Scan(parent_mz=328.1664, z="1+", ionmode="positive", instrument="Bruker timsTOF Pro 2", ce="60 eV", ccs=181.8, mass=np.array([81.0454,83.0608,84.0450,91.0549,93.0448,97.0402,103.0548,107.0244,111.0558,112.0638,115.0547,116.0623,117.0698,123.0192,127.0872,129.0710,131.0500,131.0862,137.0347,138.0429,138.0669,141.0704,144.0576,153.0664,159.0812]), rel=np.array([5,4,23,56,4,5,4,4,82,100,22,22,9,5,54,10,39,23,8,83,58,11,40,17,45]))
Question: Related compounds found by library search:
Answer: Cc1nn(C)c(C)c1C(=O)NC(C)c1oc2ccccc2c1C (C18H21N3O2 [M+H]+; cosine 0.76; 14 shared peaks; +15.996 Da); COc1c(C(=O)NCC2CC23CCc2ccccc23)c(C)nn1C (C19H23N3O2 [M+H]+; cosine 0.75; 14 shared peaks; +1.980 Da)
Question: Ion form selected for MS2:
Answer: [M+H]+
Question: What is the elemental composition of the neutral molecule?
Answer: C18H21N3O3
Question: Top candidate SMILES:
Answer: COc1c(C(=O)NC(C)c2oc3ccccc3c2C)c(C)nn1C
